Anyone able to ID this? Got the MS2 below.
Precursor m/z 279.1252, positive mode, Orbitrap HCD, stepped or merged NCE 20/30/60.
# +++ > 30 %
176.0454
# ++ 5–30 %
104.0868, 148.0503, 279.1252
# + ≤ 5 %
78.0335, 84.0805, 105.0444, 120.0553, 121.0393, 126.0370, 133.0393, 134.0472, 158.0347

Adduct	[M+H]+
Formula	C13H15FN4O2
Groups	lactam, urea, pyridine, piperidine
Smiles	O=C1NCc2cc(NC(=O)N3CCCC(F)C3)cnc21
